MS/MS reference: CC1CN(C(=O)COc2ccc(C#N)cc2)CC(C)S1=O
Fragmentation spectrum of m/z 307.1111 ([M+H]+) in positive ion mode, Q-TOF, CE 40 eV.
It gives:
mass/charge: 73.0110 82.0651 91.0213 98.0601 98.0988 99.0688 102.0349 104.0502 120.0469 130.0402 132.0450 144.0847
Abund: 0.250 0.069 0.151 0.071 0.050 0.177 0.786 0.370 0.071 0.111 1.000 0.069
